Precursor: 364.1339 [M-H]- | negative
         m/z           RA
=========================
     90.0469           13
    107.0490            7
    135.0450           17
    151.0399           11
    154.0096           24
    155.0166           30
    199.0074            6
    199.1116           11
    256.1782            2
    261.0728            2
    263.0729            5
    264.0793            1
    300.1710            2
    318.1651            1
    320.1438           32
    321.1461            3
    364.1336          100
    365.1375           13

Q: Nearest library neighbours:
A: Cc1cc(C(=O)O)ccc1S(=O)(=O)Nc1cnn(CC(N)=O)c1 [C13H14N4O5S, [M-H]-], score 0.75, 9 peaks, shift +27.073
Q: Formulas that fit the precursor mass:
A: C17H23N3O4S (+0.7 ppm), C18H24FN3S2 (+4.4 ppm), C13H16F5N7 (+6.7 ppm); 82 CHNOPSFCl formulas within 10 ppm
Q: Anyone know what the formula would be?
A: C17H23N3O4S
Q: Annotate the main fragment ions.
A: 320.1438 C16H22N3O2S-; 155.0166 C7H7O2S-; 154.0096 C5H4N3OS-; 135.0450 C8H7O2-; 90.0469 C7H6-
Q: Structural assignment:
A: CCc1c(NS(=O)(=O)c2ccc(C(=O)O)c(C)c2)cnn1CC(C)C
Q: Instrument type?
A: Bruker timsTOF Pro 2
Q: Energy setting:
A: stepped 20/40/60 eV
Q: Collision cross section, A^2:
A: 199.6
